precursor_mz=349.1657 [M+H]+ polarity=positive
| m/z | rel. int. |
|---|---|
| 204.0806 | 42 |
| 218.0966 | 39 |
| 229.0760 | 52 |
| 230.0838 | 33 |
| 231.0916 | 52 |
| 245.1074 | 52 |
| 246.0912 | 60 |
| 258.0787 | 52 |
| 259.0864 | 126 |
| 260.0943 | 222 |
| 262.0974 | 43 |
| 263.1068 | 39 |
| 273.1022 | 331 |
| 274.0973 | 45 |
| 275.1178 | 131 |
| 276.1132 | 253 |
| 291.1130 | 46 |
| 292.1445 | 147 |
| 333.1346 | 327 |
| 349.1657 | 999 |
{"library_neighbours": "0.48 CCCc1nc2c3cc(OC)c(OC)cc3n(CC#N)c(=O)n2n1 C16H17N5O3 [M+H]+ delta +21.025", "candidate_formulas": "C20H20N4O2 (-0.6 ppm), C12H24N6O4S (+1.3 ppm), C12H22ClFN8O (-1.4 ppm), C10H26F2N6OS2 (+1.9 ppm), C13H20N10S (-2.6 ppm); 31 CHNOPSFCl formulas within 5 ppm", "formula": "C20H20N4O2", "smiles": "CCc1c(-c2ccc(C(=O)NC)nc2)cnc(N)c1-c1ccc(O)cc1", "instrument": "Orbitrap ID-X, MSn scans merged into one pseudo-MS2", "collision_energy": "NCE 20/40/60 merged"}
